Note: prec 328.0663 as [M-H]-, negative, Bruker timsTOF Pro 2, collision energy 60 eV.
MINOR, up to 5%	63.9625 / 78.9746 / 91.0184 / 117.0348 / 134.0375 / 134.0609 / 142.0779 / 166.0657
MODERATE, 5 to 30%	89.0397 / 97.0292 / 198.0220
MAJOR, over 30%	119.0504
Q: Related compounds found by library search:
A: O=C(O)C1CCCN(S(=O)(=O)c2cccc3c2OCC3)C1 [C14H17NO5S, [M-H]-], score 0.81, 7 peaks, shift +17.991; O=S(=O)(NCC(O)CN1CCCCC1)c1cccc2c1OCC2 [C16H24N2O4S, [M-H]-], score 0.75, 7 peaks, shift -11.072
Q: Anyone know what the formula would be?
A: C14H16FNO5S
Q: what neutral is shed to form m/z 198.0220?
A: C6H7FO2
Q: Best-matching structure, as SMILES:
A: O=C(O)C(F)C1CCN(S(=O)(=O)c2cccc3c2OCC3)C1
